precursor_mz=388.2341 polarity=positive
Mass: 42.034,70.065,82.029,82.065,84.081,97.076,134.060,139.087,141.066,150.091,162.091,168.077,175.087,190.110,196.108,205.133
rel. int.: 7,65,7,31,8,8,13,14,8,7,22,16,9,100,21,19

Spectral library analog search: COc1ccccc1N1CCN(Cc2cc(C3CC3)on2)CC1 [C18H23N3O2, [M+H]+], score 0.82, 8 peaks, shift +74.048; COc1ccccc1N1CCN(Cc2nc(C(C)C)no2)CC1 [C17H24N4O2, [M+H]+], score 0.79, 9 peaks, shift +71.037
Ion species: [M+H]+
Provide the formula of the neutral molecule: C20H29N5O3
Assign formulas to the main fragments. 162.091 C10H12NO+; 82.065 C5H8N+; 70.065 C4H8N+
What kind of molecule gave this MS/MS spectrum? Diazinanes / Piperazines
Write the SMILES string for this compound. COc1ccccc1N1CCN(CCCNc2cc(=O)n(C)c(=O)n2C)CC1
Proper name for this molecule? urapidil
Instrument: Orbitrap ID-X
Energy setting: NCE 60
